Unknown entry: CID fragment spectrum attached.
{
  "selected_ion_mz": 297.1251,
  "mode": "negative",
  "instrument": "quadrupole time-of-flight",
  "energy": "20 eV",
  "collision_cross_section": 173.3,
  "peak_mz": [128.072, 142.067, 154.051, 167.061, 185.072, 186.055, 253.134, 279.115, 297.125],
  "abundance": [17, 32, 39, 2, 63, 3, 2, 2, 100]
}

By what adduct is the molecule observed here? [M-H]-. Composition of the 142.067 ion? C10H8N-. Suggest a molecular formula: C17H18N2O3. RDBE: 10. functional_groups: carboxylic acid; amide; benzene ring. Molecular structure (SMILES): O=C(NC1CCCC1C(=O)O)c1ccc(-c2ccccc2)[nH]1.
